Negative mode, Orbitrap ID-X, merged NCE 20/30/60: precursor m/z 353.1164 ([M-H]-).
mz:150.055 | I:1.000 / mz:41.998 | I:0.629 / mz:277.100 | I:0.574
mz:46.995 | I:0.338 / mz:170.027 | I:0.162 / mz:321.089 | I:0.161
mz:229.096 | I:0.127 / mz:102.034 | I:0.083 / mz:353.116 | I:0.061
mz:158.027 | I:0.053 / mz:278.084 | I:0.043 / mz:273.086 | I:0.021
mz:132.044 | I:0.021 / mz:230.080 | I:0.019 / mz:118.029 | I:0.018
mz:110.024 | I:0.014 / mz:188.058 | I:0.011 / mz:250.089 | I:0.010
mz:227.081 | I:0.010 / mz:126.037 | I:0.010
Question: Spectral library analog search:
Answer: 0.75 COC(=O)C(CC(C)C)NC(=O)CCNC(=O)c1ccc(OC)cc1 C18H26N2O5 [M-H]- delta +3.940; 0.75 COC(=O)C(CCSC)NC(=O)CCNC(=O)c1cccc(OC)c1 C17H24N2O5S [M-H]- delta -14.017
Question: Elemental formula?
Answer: C16H22N2O5S
Question: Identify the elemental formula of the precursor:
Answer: C16H21N2O5S-
Question: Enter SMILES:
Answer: COC(=O)C(CCSC)NC(=O)CNC(=O)c1ccc(OC)cc1
